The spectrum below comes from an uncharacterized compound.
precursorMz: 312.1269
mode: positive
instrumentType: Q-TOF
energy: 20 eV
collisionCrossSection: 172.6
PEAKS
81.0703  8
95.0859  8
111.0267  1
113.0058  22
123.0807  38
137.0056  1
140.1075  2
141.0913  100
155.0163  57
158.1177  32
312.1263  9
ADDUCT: [M+H]+
NEUTRAL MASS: 311.1191
PRECURSOR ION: C15H22NO4S+
FRAGMENTS: 158.1177 C8H16NO2+, 155.0163 C7H7O2S+, 141.0913 C8H13O2+, 123.0807 C8H11O+, 95.0859 C7H11+
FORMULA: C15H21NO4S
RDBE: 6
GROUPS: carboxylic acid; amide; thiophene
SMILES: CC1CCC(CCC(=O)NC(CC(=O)O)c2cccs2)O1
